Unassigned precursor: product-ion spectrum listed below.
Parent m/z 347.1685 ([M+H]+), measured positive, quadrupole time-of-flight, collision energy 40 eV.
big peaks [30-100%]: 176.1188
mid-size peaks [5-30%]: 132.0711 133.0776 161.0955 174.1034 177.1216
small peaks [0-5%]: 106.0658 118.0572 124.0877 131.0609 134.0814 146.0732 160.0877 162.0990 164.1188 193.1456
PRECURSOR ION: C18H21F2N4O+
FRAGMENTS: 176.1188 C10H14N3+
FORMULA: C18H20F2N4O
RDBE: 10
SMILES: C1CCN(C(=O)Cc2ccc(F)cc2F)C1c1ccc(N(C)C)nn1
NAME: 2-(2,4-difluorophenyl)-1-{2-[6-(dimethylamino)pyridazin-3-yl]pyrrolidin-1-yl}ethan-1-one
